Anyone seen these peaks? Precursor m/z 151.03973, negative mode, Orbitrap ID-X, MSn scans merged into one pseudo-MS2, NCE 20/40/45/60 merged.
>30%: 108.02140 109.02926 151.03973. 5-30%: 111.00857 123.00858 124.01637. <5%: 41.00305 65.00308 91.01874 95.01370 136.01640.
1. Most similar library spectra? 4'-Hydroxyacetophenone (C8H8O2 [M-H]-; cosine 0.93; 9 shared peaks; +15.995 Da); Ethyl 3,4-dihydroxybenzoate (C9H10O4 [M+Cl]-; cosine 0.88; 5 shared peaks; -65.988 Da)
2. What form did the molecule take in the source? [M-H]-
3. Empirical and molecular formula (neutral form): C8H8O3
4. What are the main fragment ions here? 109.02926 C6H5O2-, 108.02140 C6H4O2-, 91.01874 C6H3O-
5. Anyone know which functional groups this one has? ketone; phenol; benzene ring
6. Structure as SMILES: c1(C(C)=O)ccc(O)c(O)c1
7. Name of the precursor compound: 3',4'-Dihydroxyacetophenone
8. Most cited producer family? Pinaceae
